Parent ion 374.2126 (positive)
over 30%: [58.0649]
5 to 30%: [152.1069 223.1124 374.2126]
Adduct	[M+H]+
Candidate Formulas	C13H30F2N5O3P (-0.3 ppm), C15H34ClFN3O2P (-2.1 ppm), C25H27NO2 (+3.1 ppm); 23 CHNOPSFCl formulas within 5 ppm
Formula	C25H27NO2
Fragments	223.1124 C16H15O+, 152.1069 C9H14NO+, 58.0649 C3H8N+
Np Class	Shikimates and Phenylpropanoids > Flavonoids
Groups	phenol, secondary amine, benzene ring
Smiles	CCC(=C(c1ccc(O)cc1)c1ccc(OCCNC)cc1)c1ccccc1
Name	Endoxifen
Instrument	Orbitrap ID-X
Collision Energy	NCE 20%
